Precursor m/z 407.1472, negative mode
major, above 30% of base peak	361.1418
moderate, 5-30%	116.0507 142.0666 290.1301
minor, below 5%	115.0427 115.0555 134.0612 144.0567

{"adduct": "[M+HCOO]-", "formula": "C19H18N6O2", "precursor_ion": "C20H19N6O4-", "fragments": "361.1418 C19H17N6O2-, 142.0666 C10H8N-, 116.0507 C8H6N-", "smiles": "NC(=O)Nc1cccc(C(=O)N2CC(n3cc(-c4ccccc4)nn3)C2)c1", "instrument": "Bruker timsTOF Pro 2", "collision_energy": "20/40/60 eV combined", "ccs": "197.6"}
